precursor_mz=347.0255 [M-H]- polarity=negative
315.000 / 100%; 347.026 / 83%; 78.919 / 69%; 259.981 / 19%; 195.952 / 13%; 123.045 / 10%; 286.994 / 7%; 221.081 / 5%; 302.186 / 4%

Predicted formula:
C13H13BrN6O
Peak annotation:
315.000 C12H8BrN6-, 259.981 C11H7BrN3-, 195.952 C6H3BrN3-, 78.919 Br-
Observed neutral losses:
CH4O (methanol) to 315.000
Assigned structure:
COC1CN(c2ncc(Br)cc2C#N)CC1c1c[nH]nn1
MS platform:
Bruker timsTOF Pro 2
Which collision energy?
20/40/60 eV combined
CCS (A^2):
183.9
